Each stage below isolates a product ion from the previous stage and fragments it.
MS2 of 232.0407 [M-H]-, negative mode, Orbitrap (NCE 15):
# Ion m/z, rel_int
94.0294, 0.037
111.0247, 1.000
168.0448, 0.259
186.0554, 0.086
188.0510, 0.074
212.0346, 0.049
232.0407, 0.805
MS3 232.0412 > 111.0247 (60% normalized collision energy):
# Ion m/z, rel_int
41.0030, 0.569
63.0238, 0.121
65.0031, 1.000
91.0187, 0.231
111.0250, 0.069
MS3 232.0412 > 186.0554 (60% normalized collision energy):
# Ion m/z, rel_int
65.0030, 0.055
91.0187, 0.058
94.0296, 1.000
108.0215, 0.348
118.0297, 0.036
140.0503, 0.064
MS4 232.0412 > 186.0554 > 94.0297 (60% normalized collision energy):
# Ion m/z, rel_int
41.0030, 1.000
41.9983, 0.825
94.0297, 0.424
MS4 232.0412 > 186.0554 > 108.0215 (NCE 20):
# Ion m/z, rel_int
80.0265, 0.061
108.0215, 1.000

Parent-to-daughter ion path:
C12H7FNO3- -(C6H3NO2)-> C6H4FO-
Formula	C12H8FNO3
Smiles	O=C(O)c1ccnc(Oc2ccccc2F)c1
